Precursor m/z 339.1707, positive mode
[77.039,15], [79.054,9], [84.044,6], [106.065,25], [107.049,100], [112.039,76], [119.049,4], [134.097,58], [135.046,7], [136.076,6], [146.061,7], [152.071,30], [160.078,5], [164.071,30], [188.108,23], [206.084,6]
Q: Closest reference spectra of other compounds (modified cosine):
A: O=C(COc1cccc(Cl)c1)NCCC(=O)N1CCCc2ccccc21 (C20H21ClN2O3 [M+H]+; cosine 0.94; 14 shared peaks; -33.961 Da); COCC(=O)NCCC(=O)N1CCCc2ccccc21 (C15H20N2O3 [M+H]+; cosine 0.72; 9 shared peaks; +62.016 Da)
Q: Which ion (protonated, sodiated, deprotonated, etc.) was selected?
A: [M+H]+
Q: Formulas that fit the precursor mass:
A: C20H22N2O3 (+1.1 ppm), C15H31ClN2S2 (+5.0 ppm), C16H18N8O (+9.1 ppm); 45 CHNOPSFCl formulas within 10 ppm
Q: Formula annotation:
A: C20H22N2O3
Q: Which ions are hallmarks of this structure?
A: 77.039 = phenyl
Q: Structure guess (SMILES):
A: O=C(COc1ccccc1)NCCC(=O)N1CCCc2ccccc21
Q: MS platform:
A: Bruker timsTOF Pro 2
Q: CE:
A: 40 eV
Q: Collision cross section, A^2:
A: 188.2
